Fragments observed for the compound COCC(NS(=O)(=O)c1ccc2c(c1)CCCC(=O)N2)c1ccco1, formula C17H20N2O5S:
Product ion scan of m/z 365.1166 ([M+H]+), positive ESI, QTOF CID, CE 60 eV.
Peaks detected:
95.050,7 (C6H7O+)
115.055,17 (C9H7+)
117.058,19 (C8H7N+)
118.066,17 (C8H8N+)
130.066,8 (C9H8N+)
131.073,8 (C9H9N+)
132.082,18 (C9H10N+)
142.065,10 (C10H8N+)
143.074,100 (C10H9N+)
185.039,12
223.054,11 (C10H11N2O2S+)
241.063,7 (C10H13N2O3S+)
Collision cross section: 190.4
